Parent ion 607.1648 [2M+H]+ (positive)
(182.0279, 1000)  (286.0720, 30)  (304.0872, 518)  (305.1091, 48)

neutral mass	303.0790
formula	C13H13N5O2S
precursor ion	C26H27N10O4S2+
rdbe	10
instrument	Bruker timsTOF Pro 2
collision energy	stepped 20/40/60 eV
ccs	240.5
